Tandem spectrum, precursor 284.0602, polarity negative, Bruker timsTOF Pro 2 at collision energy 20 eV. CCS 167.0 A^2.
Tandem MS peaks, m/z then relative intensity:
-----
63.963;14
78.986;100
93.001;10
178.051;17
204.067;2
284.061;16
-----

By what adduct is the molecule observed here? [M-H]-. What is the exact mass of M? 285.0671. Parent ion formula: C12H14NO5S-. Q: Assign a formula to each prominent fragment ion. 178.051 C9H8NO3-; 93.001 C2H5O2S-; 78.986 CH3O2S-; 63.963 O2S-. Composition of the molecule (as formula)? C12H15NO5S. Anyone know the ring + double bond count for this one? 6. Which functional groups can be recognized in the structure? ester, amide, sulfone, methoxy, benzene ring. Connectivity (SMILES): COC(=O)c1ccc(C(=O)NCCS(C)(=O)=O)cc1.
